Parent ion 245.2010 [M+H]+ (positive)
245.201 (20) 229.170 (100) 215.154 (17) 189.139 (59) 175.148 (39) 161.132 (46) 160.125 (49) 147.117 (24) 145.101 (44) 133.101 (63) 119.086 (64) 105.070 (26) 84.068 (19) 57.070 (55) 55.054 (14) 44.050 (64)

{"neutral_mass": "244.1939", "formula": "C16H24N2", "rdbe": "6", "class": "Benzene and substituted derivatives / Phenylpropanes", "smiles": "Cc1cc(C(C)(C)C)cc(C)c1CC1=NCCN1", "name": "xylometazoline", "instrument": "Orbitrap ID-X", "collision_energy": "60% (normalized)"}
